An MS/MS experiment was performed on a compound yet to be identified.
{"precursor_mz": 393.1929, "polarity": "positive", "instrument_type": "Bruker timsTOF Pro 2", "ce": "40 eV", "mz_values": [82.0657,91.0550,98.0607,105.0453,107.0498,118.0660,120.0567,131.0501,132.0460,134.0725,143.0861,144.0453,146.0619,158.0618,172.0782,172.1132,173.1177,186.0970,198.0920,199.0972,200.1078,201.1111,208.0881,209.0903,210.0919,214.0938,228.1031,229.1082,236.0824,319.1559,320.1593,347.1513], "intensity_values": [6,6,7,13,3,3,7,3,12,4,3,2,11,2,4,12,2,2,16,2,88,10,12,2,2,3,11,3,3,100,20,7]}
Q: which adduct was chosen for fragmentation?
[M+H]+
Neutral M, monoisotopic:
392.1848
Annotated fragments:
319.1559 C19H19N4O+; 200.1078 C13H14NO+; 198.0920 C13H12NO+
Which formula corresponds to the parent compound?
C22H24N4O3
Assigned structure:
c1(-c2ccccn2)noc(C2CCN(C(=O)C(OCC)c3ccccc3)CC2)n1
